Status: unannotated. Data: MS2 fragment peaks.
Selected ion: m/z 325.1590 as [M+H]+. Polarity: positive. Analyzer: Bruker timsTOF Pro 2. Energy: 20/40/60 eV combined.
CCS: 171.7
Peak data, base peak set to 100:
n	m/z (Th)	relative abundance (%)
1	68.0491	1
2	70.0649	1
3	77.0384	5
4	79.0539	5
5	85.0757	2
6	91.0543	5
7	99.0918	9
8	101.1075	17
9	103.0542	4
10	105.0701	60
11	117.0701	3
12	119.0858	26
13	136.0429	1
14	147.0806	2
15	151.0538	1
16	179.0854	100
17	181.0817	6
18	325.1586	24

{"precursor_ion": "C16H25N2O3S+", "fragments": "119.0858 C9H11+; 105.0701 C8H9+; 101.1075 C5H13N2+; 99.0918 C5H11N2+; 79.0539 C6H7+", "diagnostic_ions": "91.0543 = benzyl/tropylium, 77.0384 = phenyl", "formula": "C16H24N2O3S", "smiles": "Cc1ccc(CCC(=O)N2CCCN(S(C)(=O)=O)CC2)cc1"}
